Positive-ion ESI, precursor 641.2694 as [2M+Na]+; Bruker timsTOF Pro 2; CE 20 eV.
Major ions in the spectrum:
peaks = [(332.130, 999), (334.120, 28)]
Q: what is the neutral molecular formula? C16H23NO3S. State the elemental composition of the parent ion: C32H46N2NaO6S2+.
